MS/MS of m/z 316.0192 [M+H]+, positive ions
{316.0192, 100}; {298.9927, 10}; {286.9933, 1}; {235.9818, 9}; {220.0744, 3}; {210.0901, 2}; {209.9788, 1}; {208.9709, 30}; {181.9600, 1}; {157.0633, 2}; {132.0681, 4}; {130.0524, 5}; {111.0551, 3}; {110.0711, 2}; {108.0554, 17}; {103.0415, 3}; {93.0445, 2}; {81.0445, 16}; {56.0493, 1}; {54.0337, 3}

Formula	C13H10BrN5
Smiles	Brc1ccc2ncnc(NCc3ncccn3)c2c1
Instrument	Orbitrap ID-X, MSn scans merged into one pseudo-MS2
Collision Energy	merged NCE 15/20/40/45/60
